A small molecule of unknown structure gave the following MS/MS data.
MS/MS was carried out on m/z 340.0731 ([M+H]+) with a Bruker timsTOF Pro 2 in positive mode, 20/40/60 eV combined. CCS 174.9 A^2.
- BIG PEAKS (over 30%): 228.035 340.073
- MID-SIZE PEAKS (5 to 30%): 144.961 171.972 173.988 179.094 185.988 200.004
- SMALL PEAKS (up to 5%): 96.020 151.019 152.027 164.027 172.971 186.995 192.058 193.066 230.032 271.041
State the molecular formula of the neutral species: C14H15Cl2N5O
Connectivity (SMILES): N(C(=O)c1nc[nH]n1)C1CCCN(c2ccc(Cl)cc2Cl)C1
Library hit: N-[1-(2,4-dichlorophenyl)piperidin-3-yl]-1H-1,2,4-triazole-3-carboxamide
